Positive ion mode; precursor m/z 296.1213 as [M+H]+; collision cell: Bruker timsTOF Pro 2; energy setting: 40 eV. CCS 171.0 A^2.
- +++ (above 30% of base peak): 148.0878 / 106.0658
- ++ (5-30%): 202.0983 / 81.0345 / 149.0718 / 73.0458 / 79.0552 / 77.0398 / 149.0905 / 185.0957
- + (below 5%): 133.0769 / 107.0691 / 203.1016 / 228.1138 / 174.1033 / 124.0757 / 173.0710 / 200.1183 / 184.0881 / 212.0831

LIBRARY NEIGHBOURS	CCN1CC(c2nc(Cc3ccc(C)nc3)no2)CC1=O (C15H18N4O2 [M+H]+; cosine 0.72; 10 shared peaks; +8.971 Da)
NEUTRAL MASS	295.1132
CANDIDATE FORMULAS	C7H15F2N9S (+0.4 ppm), C6H17ClF3N7O (+1.7 ppm), C14H15F2N3O2 (+2.7 ppm); 28 CHNOPSFCl formulas within 10 ppm
FORMULA	C14H15F2N3O2
FRAGMENTS	77.0398 C3H6FO+; 73.0458 C4H6F+
NAME	4-ethyl-2-{5-[(1s,3s)-3-(difluoromethoxy)cyclobutyl]-1,2,4-oxadiazol-3-yl}pyridine
SMILES	CCc1ccnc(-c2noc(C3CC(OC(F)F)C3)n2)c1
